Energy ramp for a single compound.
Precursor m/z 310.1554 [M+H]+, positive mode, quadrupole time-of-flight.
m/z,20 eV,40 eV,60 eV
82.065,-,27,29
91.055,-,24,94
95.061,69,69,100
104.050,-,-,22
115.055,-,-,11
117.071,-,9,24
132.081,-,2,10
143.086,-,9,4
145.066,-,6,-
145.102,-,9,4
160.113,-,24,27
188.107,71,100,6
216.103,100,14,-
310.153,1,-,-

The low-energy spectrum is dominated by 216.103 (C13H14NO2+), the high-energy spectrum by 95.061 (C5H7N2+).
fragments: 216.103 C13H14NO2+; 188.107 C12H14NO+; 160.113 C11H14N+; 117.071 C9H9+; 115.055 C9H7+; 104.050 C7H6N+; 95.061 C5H7N2+; 91.055 C7H7+
formula: C18H19N3O2
smiles: O=C(Nc1ccncc1)C(c1ccccc1)N1CCCCC1=O
